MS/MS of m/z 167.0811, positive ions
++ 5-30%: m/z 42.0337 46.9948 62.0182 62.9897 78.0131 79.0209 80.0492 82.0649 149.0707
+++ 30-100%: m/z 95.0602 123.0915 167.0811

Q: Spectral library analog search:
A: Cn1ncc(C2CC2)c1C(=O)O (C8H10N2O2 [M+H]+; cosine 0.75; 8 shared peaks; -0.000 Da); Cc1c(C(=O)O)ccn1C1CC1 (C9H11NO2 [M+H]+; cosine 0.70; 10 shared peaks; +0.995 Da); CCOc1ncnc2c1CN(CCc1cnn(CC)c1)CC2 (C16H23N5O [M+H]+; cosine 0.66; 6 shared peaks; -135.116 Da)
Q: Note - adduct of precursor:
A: [M+H]+
Q: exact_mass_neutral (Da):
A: 166.0742
Q: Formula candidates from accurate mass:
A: C8H10N2O2 (-2.4 ppm)
Q: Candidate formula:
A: C8H10N2O2
Q: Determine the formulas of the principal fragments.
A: 149.0707 C8H9N2O+, 123.0915 C7H11N2+, 95.0602 C5H7N2+
Q: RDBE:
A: 5
Q: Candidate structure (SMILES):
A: Cn1ncc(C(=O)O)c1C1CC1
Q: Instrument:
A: Orbitrap ID-X, MSn scans merged into one pseudo-MS2
Q: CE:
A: merged NCE 20/30/40/60
